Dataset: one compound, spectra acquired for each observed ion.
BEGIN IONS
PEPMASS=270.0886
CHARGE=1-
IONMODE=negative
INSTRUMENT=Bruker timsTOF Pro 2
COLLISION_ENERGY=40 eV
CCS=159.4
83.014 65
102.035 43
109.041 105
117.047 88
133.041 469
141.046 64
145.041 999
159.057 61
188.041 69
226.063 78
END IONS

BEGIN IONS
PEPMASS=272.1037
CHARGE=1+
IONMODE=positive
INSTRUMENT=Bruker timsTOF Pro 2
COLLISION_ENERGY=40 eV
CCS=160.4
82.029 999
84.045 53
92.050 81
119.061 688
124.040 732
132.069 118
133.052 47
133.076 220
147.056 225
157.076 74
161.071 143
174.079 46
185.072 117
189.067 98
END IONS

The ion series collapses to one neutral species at 271.0959 from 270.0886 as [M-H]-; 271.0964 from 272.1037 as [M+H]+.
FORMULA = C14H13N3O3
FRAGMENTS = from the [M+H]+ precursor, 147.056 C8H7N2O+; 133.076 C8H9N2+; 124.040 C6H6NO2+; 119.061 C7H7N2+; 82.029 C4H4NO+
SMILES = Cc1noc(C)c1C(=O)N1CC(=O)Nc2ccccc21
NAME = 4-(3,5-dimethyl-1,2-oxazole-4-carbonyl)-1,2,3,4-tetrahydroquinoxalin-2-one
